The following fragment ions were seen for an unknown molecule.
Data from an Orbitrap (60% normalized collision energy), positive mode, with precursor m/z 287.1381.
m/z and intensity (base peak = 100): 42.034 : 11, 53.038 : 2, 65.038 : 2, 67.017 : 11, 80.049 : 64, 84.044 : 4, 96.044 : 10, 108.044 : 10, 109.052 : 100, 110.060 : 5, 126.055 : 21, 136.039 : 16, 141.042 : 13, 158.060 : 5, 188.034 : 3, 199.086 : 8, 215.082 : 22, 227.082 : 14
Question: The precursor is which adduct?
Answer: [M+H]+
Question: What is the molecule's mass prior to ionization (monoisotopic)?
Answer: 286.1317
Question: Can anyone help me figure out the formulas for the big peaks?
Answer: 227.082 C13H11N2O2+; 215.082 C12H11N2O2+; 199.086 C12H11N2O+; 136.039 C7H6NO2+; 109.052 C6H7NO+; 108.044 C6H6NO+; 96.044 C5H6NO+; 80.049 C5H6N+
Question: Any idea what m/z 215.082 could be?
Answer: C12H11N2O2+
Question: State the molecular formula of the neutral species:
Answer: C16H18N2O3
Question: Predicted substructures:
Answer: amide, benzene ring, pyridine
Question: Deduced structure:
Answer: CC(C)Oc1ccccc1NC(=O)c1ccn(C)c(=O)c1
Question: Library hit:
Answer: 1-methyl-2-oxo-N-[2-(propan-2-yloxy)phenyl]-1,2-dihydropyridine-4-carboxamide
